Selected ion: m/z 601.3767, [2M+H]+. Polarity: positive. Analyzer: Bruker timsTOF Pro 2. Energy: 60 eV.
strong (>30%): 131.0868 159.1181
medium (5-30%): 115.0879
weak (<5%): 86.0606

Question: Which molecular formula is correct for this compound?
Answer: C18H24N2O2
Question: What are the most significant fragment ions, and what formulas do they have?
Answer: 159.1181 C12H15+, 131.0868 C10H11+, 115.0879 C5H11N2O+, 86.0606 C4H8NO+
Question: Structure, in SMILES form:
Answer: Cc1cc(C)cc(C2(C(=O)N3CCNC(=O)CC3)CCC2)c1
Question: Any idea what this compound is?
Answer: 1-[1-(3,5-dimethylphenyl)cyclobutanecarbonyl]-1,4-diazepan-5-one
